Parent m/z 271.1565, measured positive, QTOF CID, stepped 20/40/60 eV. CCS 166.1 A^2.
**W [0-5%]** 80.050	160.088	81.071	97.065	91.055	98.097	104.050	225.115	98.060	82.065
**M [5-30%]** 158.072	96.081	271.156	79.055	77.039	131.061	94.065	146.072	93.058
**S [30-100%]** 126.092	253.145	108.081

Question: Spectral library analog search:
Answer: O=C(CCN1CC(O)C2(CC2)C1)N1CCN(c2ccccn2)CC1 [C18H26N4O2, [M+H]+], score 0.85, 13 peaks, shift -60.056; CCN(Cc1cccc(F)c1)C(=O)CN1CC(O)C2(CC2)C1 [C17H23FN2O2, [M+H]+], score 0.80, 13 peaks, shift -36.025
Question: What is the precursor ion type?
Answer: [M+H]+
Question: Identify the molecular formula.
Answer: C15H18N4O
Question: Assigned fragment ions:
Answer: 253.145 C15H17N4+; 158.072 C9H8N3+; 126.092 C7H12NO+; 108.081 C7H10N+; 96.081 C6H10N+
Question: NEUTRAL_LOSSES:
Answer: H2O (water) to 253.145
Question: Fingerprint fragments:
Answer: 77.039 = phenyl
Question: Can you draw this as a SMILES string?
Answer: OC1CN(Cc2ncnn2-c2ccccc2)CC12CC2
